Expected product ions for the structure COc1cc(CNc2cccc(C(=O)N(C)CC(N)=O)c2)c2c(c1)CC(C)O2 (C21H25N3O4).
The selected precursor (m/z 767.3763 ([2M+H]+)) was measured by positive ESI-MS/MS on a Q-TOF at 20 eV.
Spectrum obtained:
m/z: 177.0916 296.1280 367.1656 384.1915
I(rel): 0.238 0.264 0.317 1.000
Ion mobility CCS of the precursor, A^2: 265.6
